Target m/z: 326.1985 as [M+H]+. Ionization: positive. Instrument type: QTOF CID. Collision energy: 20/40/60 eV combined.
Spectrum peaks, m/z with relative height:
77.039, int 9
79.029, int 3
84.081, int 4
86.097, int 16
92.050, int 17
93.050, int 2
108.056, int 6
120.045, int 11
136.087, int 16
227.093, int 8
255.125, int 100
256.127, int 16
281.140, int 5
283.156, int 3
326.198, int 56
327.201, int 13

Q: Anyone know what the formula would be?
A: C18H23N5O
Q: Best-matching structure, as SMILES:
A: CCN1CCCN(c2ccc(C(=O)Nc3ccccc3)nn2)CC1
Q: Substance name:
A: 6-(4-ethyl-1,4-diazepan-1-yl)-N-phenylpyridazine-3-carboxamide
